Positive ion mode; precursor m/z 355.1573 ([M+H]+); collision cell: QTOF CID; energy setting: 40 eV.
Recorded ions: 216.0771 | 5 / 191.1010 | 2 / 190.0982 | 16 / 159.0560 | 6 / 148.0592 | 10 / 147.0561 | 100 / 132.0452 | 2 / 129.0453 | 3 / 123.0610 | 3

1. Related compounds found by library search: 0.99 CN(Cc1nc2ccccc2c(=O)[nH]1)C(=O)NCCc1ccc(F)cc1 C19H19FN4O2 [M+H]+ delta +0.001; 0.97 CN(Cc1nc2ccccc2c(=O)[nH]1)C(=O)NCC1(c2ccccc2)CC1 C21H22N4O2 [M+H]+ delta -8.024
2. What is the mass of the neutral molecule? 354.1492
3. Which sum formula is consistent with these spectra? C19H19FN4O2
4. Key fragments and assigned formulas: 216.0771 C11H10N3O2+
5. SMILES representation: c1(CCNC(=O)N(C)Cc2nc3ccccc3c(=O)[nH]2)ccccc1F
